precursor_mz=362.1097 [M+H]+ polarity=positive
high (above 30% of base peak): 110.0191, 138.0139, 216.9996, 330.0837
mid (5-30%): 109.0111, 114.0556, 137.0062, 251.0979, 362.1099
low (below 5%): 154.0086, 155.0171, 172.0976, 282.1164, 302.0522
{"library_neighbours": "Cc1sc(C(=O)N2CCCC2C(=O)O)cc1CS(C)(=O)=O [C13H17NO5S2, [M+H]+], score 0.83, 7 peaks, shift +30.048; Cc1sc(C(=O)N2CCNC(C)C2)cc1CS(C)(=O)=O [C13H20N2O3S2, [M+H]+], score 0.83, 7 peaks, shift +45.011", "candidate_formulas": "C11H19F4N5S2 (+1.7 ppm), C15H23NO5S2 (+1.8 ppm), C20H21Cl2NO (+6.7 ppm), C21H16FN3S (-6.8 ppm), C13H14F3N5O4 (+7.3 ppm); 97 CHNOPSFCl formulas within 10 ppm", "formula": "C15H23NO5S2", "fragments": "330.0837 C14H20NO4S2+; 216.9996 C8H9O3S2+; 110.0191 C6H6S+", "smiles": "COCCC1COCCN1C(=O)c1cc(CS(C)(=O)=O)c(C)s1", "instrument": "Bruker timsTOF Pro 2", "collision_energy": "stepped 20/40/60 eV", "ccs": "180.0"}
